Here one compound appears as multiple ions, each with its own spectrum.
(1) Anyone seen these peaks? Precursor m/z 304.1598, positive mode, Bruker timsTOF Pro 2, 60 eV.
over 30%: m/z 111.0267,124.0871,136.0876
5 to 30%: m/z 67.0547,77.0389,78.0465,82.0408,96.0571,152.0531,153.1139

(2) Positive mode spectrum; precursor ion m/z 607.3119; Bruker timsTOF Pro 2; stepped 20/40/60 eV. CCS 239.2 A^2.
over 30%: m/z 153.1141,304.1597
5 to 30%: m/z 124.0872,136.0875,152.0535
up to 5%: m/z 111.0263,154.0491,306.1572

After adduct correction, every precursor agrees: 303.1525 from 304.1598 as [M+H]+; 303.1523 from 607.3119 as [2M+H]+.
Q: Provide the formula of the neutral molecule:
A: C15H21N5S
Q: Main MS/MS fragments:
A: from the [2M+H]+ precursor, 304.1597 C15H22N5S+; 153.1141 C7H13N4+; 152.0535 C8H10NS+; 136.0875 C7H10N3+; 124.0872 C6H10N3+
Q: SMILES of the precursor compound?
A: Cc1nc2c(s1)C(NCc1nnc3n1CCCC3)CCC2
